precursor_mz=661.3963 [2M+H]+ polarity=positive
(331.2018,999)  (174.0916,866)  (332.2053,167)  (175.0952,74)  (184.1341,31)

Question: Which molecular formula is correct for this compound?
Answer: C19H26N2O3
Question: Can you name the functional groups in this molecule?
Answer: amide, lactam, benzene ring
Question: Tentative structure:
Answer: CC(NC(=O)COC1CCCCC1)c1ccc2c(c1)CCC(=O)N2
Question: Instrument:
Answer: Bruker timsTOF Pro 2
Question: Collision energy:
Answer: 20 eV
Question: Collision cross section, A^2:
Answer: 268.8
